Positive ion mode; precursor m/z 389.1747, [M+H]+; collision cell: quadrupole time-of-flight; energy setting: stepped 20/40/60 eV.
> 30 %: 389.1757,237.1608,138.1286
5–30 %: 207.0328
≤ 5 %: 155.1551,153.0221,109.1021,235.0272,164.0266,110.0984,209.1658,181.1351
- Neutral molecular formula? C20H25ClN4O2
- Putative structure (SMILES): c1(-c2noc(CCC(=O)N3CCC4(CCNCC4)CC3)n2)ccc(Cl)cc1
